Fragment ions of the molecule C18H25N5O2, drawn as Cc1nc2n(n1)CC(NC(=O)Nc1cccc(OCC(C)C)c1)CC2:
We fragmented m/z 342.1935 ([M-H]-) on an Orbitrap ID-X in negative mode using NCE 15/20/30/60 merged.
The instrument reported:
high (> 30 %) at m/z 164.108 [C10H14NO-],107.037.
mid (5–30 %) at m/z 342.193 [C18H24N5O2-],177.078 [C8H9N4O-],108.045 [C6H6NO-].
low (≤ 5 %) at m/z 41.998 [CNO-].
